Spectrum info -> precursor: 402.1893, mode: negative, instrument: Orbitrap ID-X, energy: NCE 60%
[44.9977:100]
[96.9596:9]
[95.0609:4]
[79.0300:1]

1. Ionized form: [M+HCOO]-
2. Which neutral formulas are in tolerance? C17H23N7O2 (-0.6 ppm), C17H31N3OS2 (+0.7 ppm), C16H33ClFNO2S (+1.8 ppm), C16H27N3O6 (+3.1 ppm), C12H26F3N7S (-3.2 ppm); 21 CHNOPSFCl formulas within 5 ppm
3. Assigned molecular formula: C17H23N7O2
